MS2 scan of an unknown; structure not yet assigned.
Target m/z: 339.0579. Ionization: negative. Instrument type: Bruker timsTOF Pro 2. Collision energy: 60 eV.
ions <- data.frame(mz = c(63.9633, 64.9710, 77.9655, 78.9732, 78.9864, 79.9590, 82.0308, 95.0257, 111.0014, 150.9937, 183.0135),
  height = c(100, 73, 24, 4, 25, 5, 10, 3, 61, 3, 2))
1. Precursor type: [M-H]-
2. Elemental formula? C15H17ClN2O3S
3. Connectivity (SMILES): O=S(=O)(Cc1ccno1)NC(c1ccc(Cl)cc1)C1CCC1
